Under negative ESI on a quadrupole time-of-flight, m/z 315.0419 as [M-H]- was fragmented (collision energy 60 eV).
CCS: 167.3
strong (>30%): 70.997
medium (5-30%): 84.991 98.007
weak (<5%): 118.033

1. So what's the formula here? C13H11F3N2O2S
2. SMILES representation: Cc1ncsc1C(=O)NCc1ccccc1OC(F)(F)F
